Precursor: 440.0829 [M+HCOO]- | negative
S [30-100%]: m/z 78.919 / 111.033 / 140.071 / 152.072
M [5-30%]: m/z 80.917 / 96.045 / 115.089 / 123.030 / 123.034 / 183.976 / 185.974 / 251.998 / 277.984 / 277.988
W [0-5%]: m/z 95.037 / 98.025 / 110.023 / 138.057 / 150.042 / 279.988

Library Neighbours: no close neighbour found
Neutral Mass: 395.0845
Formula: C17H22BrN3O3
Fragments: 152.072 C8H10NO2-, 140.071 C7H10NO2-, 123.034 C6H5NO2-, 111.033 C5H5NO2-, 78.919 Br-
Diagnostic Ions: 78.919 = bromide
Smiles: CCN(CC(=O)NC)C(=O)C1CC(=O)N(c2ccc(Br)c(C)c2)C1
Instrument: Bruker timsTOF Pro 2
Collision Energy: 60 eV
Ccs: 198.0
